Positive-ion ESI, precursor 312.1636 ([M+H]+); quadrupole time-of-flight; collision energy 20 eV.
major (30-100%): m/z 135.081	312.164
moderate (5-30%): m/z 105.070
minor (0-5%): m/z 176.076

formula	C16H25NO3S
groups	sulfone; methoxy; tertiary amine; benzene ring
smiles	COc1cccc(CN2CCC(C)(C)S(=O)(=O)CC2)c1C
